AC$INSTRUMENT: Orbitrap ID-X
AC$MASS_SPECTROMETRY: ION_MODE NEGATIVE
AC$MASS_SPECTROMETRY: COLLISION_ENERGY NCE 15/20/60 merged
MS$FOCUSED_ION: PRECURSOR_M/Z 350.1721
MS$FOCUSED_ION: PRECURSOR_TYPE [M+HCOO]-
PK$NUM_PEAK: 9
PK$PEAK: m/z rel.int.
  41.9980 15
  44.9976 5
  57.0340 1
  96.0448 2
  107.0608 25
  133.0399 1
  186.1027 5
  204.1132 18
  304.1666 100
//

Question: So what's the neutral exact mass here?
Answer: 305.1739
Question: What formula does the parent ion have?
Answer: C17H24N3O5-
Question: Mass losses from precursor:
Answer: CH2O2 (formic acid from the adduct) to 304.1666
Question: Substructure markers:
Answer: 41.9980 = cyanate
Question: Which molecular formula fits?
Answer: C16H23N3O3
Question: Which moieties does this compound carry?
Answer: amide; aniline nitrogen; carbamate; benzene ring; pyrrolidine
Question: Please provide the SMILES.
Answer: CC(C)(C)OC(=O)N1CCC(C(=O)Nc2ccccc2N)C1
